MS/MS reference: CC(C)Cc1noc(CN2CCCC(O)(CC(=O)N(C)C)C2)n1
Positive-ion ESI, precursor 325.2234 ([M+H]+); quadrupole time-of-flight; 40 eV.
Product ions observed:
69.034  4 C4H5O+
72.045  11 C3H6NO+
94.065  6 C6H8N+
96.081  39 C6H10N+
108.081  14 C7H10N+
110.097  7 C7H12N+
111.044  4 C6H7O2+
112.076  39 C6H10NO+
136.076  81 C8H10NO+
138.091  8 C8H12NO+
140.108  6 C8H14NO+
152.108  12 C9H14NO+
153.104  8 C8H13N2O+
154.087  9 C8H12NO2+
156.102  3 C8H14NO2+
169.134  20 C9H17N2O+
178.098  11 C9H12N3O+
181.134  100 C10H17N2O+
199.145  44 C10H19N2O2+
234.162  5 C13H20N3O+
Collision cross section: 181.4
